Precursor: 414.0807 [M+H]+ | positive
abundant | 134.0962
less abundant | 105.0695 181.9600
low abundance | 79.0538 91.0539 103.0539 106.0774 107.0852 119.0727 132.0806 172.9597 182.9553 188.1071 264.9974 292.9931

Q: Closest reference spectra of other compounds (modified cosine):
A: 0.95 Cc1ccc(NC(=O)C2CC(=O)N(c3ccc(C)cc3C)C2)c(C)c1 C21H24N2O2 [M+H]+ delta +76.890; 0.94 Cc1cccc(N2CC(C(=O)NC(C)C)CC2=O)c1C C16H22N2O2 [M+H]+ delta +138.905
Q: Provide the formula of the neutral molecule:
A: C20H20BrN3O2
Q: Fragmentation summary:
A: 181.9600 C7H5BrN+, 134.0962 C9H12N+, 107.0852 C8H11+, 105.0695 C8H9+
Q: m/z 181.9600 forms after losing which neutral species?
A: C13H16N2O2
Q: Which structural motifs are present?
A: amide; lactam; benzene ring; aryl bromide
Q: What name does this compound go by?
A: N'-[(E)-(4-bromophenyl)methylidene]-1-(2,4-dimethylphenyl)-5-oxopyrrolidine-3-carbohydrazide
Q: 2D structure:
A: Cc1ccc(N2CC(C(=O)NN=Cc3ccc(Br)cc3)CC2=O)c(C)c1
Q: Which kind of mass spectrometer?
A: Orbitrap ID-X
Q: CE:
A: NCE 60
